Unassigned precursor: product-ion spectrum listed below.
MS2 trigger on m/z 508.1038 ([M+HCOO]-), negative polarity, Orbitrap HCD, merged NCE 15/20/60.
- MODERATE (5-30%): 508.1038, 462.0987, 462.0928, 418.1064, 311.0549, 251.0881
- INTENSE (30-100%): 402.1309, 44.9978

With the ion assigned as [M+HCOO]-, the free molecule has mass 508.1038 - 44.9982 = 463.1056.
The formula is C24H19BFNO5S (-1.1 ppm, RDBE 16).
Going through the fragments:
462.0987 C24H18BFNO5S-, loss of formic acid from the adduct (CH2O2)
402.1309 C23H18BFNO4-, loss of C2H2O3S
251.0881 C15H12BO3-, loss of C10H8FNO4S
Possible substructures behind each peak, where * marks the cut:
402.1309 *C(=Cc1ccc(OCc2cccc(B(O)O)c2)cc1)C(=O)N(*)Cc1ccc(F)cc1
251.0881 *C(*)=Cc1ccc(OCc2cccc(B(O)O)c2)cc1
The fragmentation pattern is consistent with C(=C1SC(=O)N(Cc2ccc(F)cc2)C1=O)c1ccc(OCc2cccc(B(O)O)c2)cc1, formula C24H19BFNO5S.
